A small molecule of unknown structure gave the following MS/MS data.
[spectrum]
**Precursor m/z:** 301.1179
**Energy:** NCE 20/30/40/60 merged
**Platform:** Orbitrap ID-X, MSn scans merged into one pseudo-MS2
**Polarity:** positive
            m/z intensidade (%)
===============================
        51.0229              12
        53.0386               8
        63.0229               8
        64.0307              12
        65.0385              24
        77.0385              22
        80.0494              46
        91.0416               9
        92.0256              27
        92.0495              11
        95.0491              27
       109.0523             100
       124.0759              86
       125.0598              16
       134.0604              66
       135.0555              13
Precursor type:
[M+H]+
Monoisotopic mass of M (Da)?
300.1110
Precursor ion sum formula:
C16H17N2O4+
Major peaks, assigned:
134.0604 C8H8NO+, 124.0759 C7H10NO+, 109.0523 C6H7NO+
Write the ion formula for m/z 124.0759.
C7H10NO+
If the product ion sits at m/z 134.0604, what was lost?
C8H9NO3
Neutral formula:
C16H16N2O4
Sum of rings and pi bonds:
10
Structure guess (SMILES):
COc1ccc(C=NOC(=O)Nc2ccccc2OC)cc1
